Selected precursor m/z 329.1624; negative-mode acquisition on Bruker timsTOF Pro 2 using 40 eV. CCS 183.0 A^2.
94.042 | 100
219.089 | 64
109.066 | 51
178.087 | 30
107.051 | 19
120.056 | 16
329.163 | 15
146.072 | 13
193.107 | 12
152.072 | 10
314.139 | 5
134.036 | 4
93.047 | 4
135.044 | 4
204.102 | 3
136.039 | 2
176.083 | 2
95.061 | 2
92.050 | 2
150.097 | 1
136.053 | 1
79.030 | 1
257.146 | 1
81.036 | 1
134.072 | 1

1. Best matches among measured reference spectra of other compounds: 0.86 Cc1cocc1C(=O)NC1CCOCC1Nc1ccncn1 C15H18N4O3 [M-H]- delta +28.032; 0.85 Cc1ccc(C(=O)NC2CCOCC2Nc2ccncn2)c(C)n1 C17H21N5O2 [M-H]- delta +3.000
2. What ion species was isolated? [M-H]-
3. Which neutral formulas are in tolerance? C17H22N4O3 (+1.5 ppm), C11H28Cl2N6O (-1.5 ppm), C9H27ClN8OS (-6.1 ppm), C12H28FN2O5P (-7.0 ppm), C13H28ClFN2O4 (-7.5 ppm); 39 CHNOPSFCl formulas within 10 ppm
4. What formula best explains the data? C17H22N4O3
5. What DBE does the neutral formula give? 9
6. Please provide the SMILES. Cc1oc(C)c(C(=O)NC2CCOCC2Nc2ccncn2)c1C
